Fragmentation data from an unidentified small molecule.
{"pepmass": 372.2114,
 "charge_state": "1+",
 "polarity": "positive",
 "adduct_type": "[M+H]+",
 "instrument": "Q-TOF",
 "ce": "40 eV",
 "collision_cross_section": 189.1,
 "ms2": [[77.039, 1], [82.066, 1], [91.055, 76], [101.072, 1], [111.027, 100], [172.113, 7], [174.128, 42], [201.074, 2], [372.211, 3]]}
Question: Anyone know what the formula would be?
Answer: C21H29N3OS
Question: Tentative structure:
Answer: Cc1ccsc1CNC(=O)CN(C)CC1CCN(Cc2ccccc2)C1
